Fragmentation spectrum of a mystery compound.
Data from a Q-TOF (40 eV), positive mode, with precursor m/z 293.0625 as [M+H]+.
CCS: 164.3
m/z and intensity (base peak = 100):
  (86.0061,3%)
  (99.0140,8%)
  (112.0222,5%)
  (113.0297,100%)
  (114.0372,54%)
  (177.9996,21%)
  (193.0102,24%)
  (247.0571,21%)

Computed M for [M+H]+: 293.0625 - 1.0073 = 292.0552
Formula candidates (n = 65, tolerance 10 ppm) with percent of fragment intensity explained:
C10H16N2O4S2 +0.3 ppm, 100%
C8H10F2N6O2S -0.6 ppm, 100%
C7H12ClF3N4O3 +0.8 ppm, 100%
C6H12F3N4O4P +1.4 ppm, 100%
C9H16Cl2F2N2O2 -1.6 ppm, 100%
Equal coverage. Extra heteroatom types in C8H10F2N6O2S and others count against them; C10H16N2O4S2 stands (+0.3 ppm, RDBE 4).
Going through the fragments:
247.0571 C9H15N2O2S2+, loss of formic acid (or H2O + CO) (CH2O2)
193.0102 C5H9N2O2S2+, loss of C5H8O2
177.9996 C5H8NO2S2+, loss of C5H9NO2
114.0372 C5H8NS+, loss of C5H9NO4S
113.0297 C5H7NS+, loss of C5H10NO4S
112.0222 C5H6NS+, loss of C5H11NO4S
99.0140 C4H5NS+, loss of C6H12NO4S
Fragment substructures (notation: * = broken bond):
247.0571 *C(NS(=O)(=O)c1cnc(CC)s1)C(C)C
193.0102 *NS(=O)(=O)c1cnc(CC)s1
177.9996 *S(=O)(=O)c1cnc(CC)s1
114.0372 *c1cnc(CC)s1
Record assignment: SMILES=CCc1ncc(S(=O)(=O)NC(C(=O)O)C(C)C)s1; formula=C10H16N2O4S2
